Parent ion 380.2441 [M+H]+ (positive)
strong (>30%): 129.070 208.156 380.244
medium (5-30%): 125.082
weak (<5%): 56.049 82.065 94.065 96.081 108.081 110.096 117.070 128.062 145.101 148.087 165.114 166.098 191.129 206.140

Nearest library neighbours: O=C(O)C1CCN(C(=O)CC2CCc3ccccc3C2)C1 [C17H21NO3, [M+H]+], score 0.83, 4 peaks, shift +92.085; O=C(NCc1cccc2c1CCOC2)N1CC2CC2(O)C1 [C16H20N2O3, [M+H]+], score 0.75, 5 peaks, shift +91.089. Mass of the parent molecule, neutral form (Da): 379.2372. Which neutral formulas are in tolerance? C14H33N7O3S (+0.7 ppm), C22H29N5O (-1.0 ppm), C14H31ClFN9 (-1.8 ppm), C19H30FN5O2 (-4.0 ppm); 12 CHNOPSFCl formulas within 5 ppm. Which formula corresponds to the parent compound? C22H29N5O. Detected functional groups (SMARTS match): amide; secondary amine; benzene ring; piperidine. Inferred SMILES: O=C(CC1CCc2ccccc2C1)N1CCC(c2nnc3n2CCNC3)CC1. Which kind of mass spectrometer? Orbitrap ID-X. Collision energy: NCE 20/45/60 merged.
